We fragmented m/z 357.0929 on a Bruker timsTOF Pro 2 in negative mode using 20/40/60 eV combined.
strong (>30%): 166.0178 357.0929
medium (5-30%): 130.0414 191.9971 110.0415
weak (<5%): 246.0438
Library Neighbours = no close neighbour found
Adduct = [M-H]-
Candidate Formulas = C18H16ClFN4O (+1.4 ppm), C10H17F3N6O3S (-9.3 ppm), C13H27O5PS2 (-10.0 ppm); 119 CHNOPSFCl formulas within 10 ppm
Formula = C18H16ClFN4O
Fragments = 191.9971 C8H3ClN3O-, 166.0178 C7H5ClN3-, 130.0414 C7H4N3-, 110.0415 C6H5FN-
Smiles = O=C(Nc1nc2c(Cl)cccc2[nH]1)C1CCN(c2ccccc2F)C1
Name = N-(4-chloro-1H-1,3-benzodiazol-2-yl)-1-(2-fluorophenyl)pyrrolidine-3-carboxamide
